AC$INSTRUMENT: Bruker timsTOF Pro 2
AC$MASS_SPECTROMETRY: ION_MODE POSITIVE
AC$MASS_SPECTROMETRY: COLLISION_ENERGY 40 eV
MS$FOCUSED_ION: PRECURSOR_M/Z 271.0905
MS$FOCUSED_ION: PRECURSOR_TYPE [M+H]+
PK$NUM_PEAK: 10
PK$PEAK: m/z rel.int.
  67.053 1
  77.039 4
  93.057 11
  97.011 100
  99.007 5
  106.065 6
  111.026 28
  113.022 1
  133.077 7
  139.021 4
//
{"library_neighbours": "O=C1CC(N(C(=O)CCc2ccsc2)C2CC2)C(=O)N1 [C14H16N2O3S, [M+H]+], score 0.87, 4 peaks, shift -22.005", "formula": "C15H14N2OS", "fragments": "139.021 C7H7OS+, 133.077 C8H9N2+, 111.026 C6H7S+, 106.065 C7H8N+, 97.011 C5H5S+, 93.057 C6H7N+, 77.039 C6H5+", "smiles": "N#CCc1ccc(NC(=O)CCc2ccsc2)cc1"}
